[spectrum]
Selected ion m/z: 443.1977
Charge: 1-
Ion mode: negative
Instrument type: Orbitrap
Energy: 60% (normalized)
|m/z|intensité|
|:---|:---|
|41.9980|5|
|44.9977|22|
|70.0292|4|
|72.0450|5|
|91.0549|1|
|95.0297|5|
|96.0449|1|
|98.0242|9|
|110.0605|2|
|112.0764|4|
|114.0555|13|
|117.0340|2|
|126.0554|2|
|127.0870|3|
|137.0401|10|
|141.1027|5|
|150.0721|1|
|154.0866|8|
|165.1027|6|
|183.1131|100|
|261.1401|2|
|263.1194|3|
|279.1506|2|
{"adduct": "[M+HCOO]-", "neutral_mass": "398.2006", "precursor_ion": "C24H28FN2O5-", "fragments": "183.1131 C9H15N2O2-, 165.1027 C9H13N2O-, 154.0866 C8H12NO2-, 141.1027 C7H13N2O-, 114.0555 C5H8NO2-, 98.0242 C4H4NO2-, 95.0297 C6H4F-, 41.9980 CNO-", "diagnostic_ions": "41.9980 = cyanate", "formula": "C23H27FN2O3", "rdbe": "11", "groups": "amide; alcohol; benzene ring; piperidine; aryl fluoride", "smiles": "CC(O)(CNC(=O)C1CCCN(C(=O)Cc2ccccc2)C1)c1ccc(F)cc1"}
